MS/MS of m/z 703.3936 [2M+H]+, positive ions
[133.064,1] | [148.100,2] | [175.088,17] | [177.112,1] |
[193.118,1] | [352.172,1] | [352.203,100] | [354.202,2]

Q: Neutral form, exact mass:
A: 351.1947
Q: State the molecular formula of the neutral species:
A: C21H25N3O2
Q: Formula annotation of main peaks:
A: 352.203 C21H26N3O2+, 175.088 C10H11N2O+
Q: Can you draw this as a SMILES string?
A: COc1ccccc1C1(CNC(=O)c2ccc(N3CCCC3)nc2)CC1
Q: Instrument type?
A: Bruker timsTOF Pro 2
Q: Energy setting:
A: 60 eV
Q: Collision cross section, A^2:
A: 269.6
